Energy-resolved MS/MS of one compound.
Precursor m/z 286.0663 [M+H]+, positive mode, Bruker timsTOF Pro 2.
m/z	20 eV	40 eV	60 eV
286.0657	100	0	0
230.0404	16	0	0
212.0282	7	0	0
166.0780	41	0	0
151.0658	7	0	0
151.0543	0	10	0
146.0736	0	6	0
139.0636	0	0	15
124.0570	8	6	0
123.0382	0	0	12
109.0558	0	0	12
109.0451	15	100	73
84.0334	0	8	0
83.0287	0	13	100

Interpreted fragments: 230.0404 C8H9FN3O2S+; 109.0451 C7H6F+
Write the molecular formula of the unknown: C11H12FN3O3S
Translate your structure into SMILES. c1(S(=O)(=O)Nc2noc(CC)n2)cc(C)cc(F)c1
